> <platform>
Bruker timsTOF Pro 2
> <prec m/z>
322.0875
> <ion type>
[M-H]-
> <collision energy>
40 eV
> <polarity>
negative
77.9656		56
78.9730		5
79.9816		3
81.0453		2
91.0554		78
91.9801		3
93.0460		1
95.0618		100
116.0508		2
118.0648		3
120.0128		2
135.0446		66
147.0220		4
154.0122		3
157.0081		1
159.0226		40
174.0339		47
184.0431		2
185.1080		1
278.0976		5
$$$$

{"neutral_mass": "323.0940", "candidate_formulas": "C14H17N3O4S (+2.5 ppm), C13H22ClNO4S (-3.2 ppm), C11H21ClF3NO2S (+4.4 ppm), C12H14FN7OS (-5.2 ppm), C19H17NO2S (-10.0 ppm); 65 CHNOPSFCl formulas within 10 ppm", "formula": "C14H17N3O4S", "neutral_losses": "CO2 (carbon dioxide) to 278.0976", "groups": "carboxylic acid; sulfonamide; benzene ring; pyrazole", "smiles": "c1cc(C(=O)O)ccc1CCNS(=O)(=O)c1cnn(C)c1C"}
